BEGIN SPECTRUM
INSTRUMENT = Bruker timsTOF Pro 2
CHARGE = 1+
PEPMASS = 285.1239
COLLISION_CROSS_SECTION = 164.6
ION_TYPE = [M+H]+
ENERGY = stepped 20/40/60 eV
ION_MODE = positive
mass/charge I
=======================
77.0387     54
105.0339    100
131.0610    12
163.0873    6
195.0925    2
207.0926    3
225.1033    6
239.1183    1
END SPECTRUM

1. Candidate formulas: C16H16N2O3 (+1.9 ppm), C14H21O4P (-3.9 ppm), C13H20ClF3O (+4.0 ppm), C11H16F4N2O2 (+6.5 ppm), C8H21ClN6OS (-7.0 ppm); 32 CHNOPSFCl formulas within 10 ppm
2. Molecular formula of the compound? C16H16N2O3
3. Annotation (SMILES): COCC(=O)Nc1ccccc1NC(=O)c1ccccc1
4. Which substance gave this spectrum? N-[2-(2-methoxyacetamido)phenyl]benzamide
